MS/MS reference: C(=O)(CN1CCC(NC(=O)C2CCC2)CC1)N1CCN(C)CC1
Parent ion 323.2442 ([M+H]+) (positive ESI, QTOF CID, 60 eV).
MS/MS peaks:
# up to 5%
83.049; 97.075; 110.062; 138.092; 166.124
# 5 to 30%
96.081; 98.097; 113.108
# over 30%
70.066; 124.076; 152.108
